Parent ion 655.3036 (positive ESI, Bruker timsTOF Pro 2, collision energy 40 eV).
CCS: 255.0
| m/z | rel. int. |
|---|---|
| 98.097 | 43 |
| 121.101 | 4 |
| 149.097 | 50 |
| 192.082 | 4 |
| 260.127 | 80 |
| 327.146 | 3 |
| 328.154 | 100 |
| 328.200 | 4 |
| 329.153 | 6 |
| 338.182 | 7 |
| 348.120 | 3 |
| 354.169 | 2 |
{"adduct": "[2M+H]+", "formula": "C19H21NO4", "fragments": "328.154 C19H22NO4+, 260.127 C15H18NO3+, 192.082 C14H10N+, 149.097 C10H13O+, 98.097 C6H12N+", "smiles": "CC1CCN(C(=O)Cc2ccc(C(=O)O)cc2)C(c2ccco2)C1", "name": "4-{2-[2-(furan-2-yl)-4-methylpiperidin-1-yl]-2-oxoethyl}benzoic acid"}
